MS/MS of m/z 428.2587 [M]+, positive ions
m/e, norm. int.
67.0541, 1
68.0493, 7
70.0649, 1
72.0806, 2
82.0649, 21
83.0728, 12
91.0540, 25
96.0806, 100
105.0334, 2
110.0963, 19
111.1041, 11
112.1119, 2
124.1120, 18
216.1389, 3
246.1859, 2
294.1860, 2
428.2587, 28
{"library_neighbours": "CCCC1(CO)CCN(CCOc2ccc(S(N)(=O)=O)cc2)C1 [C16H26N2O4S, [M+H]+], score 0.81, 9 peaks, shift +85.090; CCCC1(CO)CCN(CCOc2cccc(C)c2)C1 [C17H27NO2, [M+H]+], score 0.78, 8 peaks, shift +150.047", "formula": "C29H34NO2+", "precursor_ion": "C29H34NO2+", "diagnostic_ions": "91.0540 = benzyl/tropylium", "class": "Benzenoids > Benzene and substituted derivatives > Diphenylmethanes", "name": "Umeclidinium", "smiles": "OC(c1ccccc1)(c1ccccc1)C12CC[N+](CCOCc3ccccc3)(CC1)CC2", "instrument": "Orbitrap ID-X", "collision_energy": "NCE 20/60 merged"}
